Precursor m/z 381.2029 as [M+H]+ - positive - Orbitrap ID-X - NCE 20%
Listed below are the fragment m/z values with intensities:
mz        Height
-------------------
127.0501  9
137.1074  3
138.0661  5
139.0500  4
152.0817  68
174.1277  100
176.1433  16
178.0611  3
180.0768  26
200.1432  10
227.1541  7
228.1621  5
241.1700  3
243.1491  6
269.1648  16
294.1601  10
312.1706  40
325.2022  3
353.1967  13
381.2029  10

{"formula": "C20H24N6O2", "smiles": "Cc1nnc(Cn2nnc(C(=O)N3CCC(Cc4ccccc4)CC3)c2C)o1", "name": "4-benzyl-1-{5-methyl-1-[(5-methyl-1,3,4-oxadiazol-2-yl)methyl]-1H-1,2,3-triazole-4-carbonyl}piperidine"}
